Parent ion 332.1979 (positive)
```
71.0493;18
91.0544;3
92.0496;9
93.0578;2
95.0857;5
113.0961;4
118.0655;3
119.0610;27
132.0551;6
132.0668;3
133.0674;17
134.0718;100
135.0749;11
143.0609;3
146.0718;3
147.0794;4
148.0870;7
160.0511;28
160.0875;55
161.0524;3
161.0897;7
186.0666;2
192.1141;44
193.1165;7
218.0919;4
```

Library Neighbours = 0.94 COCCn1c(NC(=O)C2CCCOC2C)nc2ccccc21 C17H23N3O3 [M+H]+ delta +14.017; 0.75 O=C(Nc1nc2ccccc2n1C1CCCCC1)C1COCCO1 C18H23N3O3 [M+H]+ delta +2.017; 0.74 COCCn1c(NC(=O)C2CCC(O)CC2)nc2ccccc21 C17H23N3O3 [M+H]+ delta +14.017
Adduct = [M+H]+
Neutral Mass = 331.1896
Candidate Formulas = C18H25N3O3 (+3.1 ppm), C16H27F2N3S (+3.8 ppm), C15H29ClF3NO (+5.0 ppm), C23H25NO (-9.0 ppm); 24 CHNOPSFCl formulas within 10 ppm
Formula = C18H25N3O3
Smiles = CCC1OCCCC1C(=O)Nc1nc2ccccc2n1CCOC
Name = 2-ethyl-N-[1-(2-methoxyethyl)-1H-1,3-benzodiazol-2-yl]oxane-3-carboxamide
Instrument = Bruker timsTOF Pro 2
Collision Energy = 60 eV
Ccs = 176.0
